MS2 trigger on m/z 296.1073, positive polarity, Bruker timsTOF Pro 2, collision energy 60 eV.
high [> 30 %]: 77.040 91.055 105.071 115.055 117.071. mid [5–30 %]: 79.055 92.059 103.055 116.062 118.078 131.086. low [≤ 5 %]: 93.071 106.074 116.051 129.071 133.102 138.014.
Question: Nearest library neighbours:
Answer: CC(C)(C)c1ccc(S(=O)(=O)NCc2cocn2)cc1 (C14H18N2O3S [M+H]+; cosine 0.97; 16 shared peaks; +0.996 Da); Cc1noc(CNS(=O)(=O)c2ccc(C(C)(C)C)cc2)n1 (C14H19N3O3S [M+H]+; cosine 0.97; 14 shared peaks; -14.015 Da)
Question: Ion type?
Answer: [M+H]+
Question: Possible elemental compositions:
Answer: C18H14FNO2 (-2.8 ppm), C12H22ClNO3S (-2.9 ppm), C7H16F3N3O6 (+3.1 ppm), C13H17N3O3S (+3.3 ppm); 36 CHNOPSFCl formulas within 10 ppm
Question: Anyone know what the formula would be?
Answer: C13H17N3O3S
Question: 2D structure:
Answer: Cc1nonc1NS(=O)(=O)c1ccc(C(C)(C)C)cc1
Question: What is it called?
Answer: 4-tert-butyl-N-(4-methyl-1,2,5-oxadiazol-3-yl)benzene-1-sulfonamide
